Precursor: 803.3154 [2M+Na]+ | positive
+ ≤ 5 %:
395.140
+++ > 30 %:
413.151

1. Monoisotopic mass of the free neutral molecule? 390.1613
2. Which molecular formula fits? C20H26N2O4S
3. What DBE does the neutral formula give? 9
4. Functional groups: lactam; sulfonamide; benzene ring
5. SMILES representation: CCOc1ccc(S(=O)(=O)NCC(C)N2CCCCC2=O)c2ccccc12
6. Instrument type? Bruker timsTOF Pro 2
7. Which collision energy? stepped 20/40/60 eV
8. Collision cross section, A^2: 279.9
